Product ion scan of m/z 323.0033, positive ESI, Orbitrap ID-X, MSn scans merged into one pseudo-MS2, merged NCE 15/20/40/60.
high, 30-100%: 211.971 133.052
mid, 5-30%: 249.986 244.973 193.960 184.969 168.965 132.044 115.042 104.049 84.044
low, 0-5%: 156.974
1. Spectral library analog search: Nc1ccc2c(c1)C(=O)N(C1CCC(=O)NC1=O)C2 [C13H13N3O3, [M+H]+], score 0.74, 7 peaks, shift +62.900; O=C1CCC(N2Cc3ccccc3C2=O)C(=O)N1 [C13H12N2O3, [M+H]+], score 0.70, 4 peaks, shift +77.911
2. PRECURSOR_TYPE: [M+H]+
3. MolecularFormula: C13H11BrN2O3
4. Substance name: 3-(4-Bromo-1-oxoisoindolin-2-yl)piperidine-2,6-dione
5. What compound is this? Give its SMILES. N1(C2CCC(=O)NC2=O)Cc2c(Br)cccc2C1=O
